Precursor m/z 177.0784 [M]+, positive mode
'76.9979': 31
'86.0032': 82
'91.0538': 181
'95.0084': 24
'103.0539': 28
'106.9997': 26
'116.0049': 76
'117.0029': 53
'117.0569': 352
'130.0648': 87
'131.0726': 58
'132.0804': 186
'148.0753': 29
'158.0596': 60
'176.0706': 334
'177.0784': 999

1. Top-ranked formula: C10H11NO2
2. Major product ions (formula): 176.0706 C10H10NO2+, 132.0804 C9H10N+, 130.0648 C9H8N+, 117.0569 C8H7N+, 91.0538 C7H7+
3. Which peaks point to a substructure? 91.0538 = benzyl/tropylium
4. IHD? 6
5. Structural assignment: CN1CCc2ccc(C(=O)O)cc21
6. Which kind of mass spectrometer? Orbitrap ID-X
7. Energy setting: stepped or merged NCE 15/20/60
